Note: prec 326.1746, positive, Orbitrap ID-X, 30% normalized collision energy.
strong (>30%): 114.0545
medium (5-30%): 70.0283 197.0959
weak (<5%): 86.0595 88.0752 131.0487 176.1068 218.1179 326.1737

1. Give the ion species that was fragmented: [M+H]+
2. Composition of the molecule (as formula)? C20H23NO3
3. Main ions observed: 197.0959 C14H13O+; 114.0545 C5H8NO2+; 86.0595 C4H8NO+; 70.0283 C3H4NO+
4. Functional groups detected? amide, phenol, benzene ring, morpholine
5. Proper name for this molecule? 5-methyl-2-[3-(4-morpholinyl)-3-oxo-1-phenylpropyl]phenol
6. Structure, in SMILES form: Cc1ccc(C(CC(=O)N2CCOCC2)c2ccccc2)c(O)c1
